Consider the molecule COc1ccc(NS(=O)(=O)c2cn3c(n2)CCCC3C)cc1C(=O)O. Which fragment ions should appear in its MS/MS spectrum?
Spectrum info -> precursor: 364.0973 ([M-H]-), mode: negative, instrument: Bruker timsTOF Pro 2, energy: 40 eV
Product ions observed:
strong (>30%): 92.038 [C5H4N2-] 93.046 [C5H5N2-] 108.033 134.085 [C8H10N2-] 150.079 156.000 [C5H4N2O2S-] 198.047 [C8H10N2O2S-] 278.061 [C12H12N3O3S-]
medium (5-30%): 80.038 [C4H4N2-] 197.037 [C8H9N2O2S-] 199.055 241.121
weak (<5%): 63.962 [O2S-] 133.077 [C8H9N2-] 135.097 305.083 320.113
Ion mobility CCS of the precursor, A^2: 176.1
